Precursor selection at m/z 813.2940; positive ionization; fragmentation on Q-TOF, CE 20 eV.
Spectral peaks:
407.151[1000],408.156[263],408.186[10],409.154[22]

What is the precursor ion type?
[2M+H]+
Suggest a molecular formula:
C22H19FN4O3
